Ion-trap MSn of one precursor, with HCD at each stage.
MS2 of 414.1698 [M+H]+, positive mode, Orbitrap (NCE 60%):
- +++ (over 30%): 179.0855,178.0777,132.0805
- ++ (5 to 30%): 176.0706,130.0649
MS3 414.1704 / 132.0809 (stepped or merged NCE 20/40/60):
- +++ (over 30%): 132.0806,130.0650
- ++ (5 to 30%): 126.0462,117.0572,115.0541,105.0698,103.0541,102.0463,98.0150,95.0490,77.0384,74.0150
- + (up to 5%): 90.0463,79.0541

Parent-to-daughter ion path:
C26H24NO4+, minus C17H14O4 gives C9H10N+
- Chemical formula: C26H23NO4
- Annotated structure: O=C(O)CC1Cc2ccccc2CN1C(=O)OCC1c2ccccc2-c2ccccc21
